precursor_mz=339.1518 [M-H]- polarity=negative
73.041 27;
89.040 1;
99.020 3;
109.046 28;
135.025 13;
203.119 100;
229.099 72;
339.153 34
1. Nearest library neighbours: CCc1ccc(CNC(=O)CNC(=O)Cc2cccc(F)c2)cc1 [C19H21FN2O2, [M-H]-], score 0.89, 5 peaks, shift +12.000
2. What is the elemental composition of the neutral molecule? C20H21FN2O2
3. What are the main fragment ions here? 229.099 C13H13N2O2-, 203.119 C12H15N2O-, 135.025 C8H4FO-, 109.046 C7H6F-, 73.041 C2H5N2O-
4. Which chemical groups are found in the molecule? amide, benzene ring, aryl fluoride
5. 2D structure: O=C(Cc1cccc(F)c1)NCC(=O)NC1CCCc2ccccc21
6. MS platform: Bruker timsTOF Pro 2
7. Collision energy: stepped 20/40/60 eV
8. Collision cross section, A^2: 181.7
